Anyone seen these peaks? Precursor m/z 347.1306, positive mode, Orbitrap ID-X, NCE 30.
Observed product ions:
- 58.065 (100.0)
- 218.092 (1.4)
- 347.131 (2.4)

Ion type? [M+H]+. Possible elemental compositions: C14H29Cl2O3P (+0.5 ppm), C20H15FN4O (+1.0 ppm), C17H16F2N4O2 (-2.3 ppm), C9H24Cl2N8S (+3.3 ppm); 44 CHNOPSFCl formulas within 5 ppm. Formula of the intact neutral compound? C17H16F2N4O2. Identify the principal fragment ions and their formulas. 58.065 C3H8N+. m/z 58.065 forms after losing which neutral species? C14H9F2N3O2. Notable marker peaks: 58.065 = dimethyliminium. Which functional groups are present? tertiary amine; urea; benzene ring; aryl fluoride. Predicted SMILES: CN(C)Cc1noc2ccc(NC(=O)Nc3c(F)cccc3F)cc12.
